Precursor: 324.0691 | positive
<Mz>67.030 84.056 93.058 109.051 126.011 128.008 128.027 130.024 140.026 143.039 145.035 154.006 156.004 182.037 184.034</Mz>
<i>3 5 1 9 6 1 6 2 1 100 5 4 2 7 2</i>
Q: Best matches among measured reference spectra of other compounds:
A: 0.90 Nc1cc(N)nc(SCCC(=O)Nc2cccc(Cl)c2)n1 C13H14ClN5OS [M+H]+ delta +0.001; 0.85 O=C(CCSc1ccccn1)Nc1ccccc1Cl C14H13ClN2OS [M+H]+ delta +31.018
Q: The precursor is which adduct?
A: [M+H]+
Q: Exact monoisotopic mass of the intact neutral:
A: 323.0608
Q: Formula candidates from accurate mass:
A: C10H21Cl2FNO3P (-0.6 ppm), C12H19Cl2N3OS (-2.4 ppm), C13H14ClN5OS (+3.3 ppm), C12H14N5O2PS (+3.8 ppm), C16H10FN5S (-7.0 ppm); 74 CHNOPSFCl formulas within 10 ppm
Q: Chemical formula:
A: C13H14ClN5OS
Q: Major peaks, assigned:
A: 182.037 C9H9ClNO+; 143.039 C4H7N4S+; 109.051 C4H5N4+
Q: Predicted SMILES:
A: c1cccc(Cl)c1NC(=O)CCSc1nc(N)cc(N)n1
Q: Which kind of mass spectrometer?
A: Bruker timsTOF Pro 2
Q: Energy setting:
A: 40 eV
Q: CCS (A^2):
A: 172.3
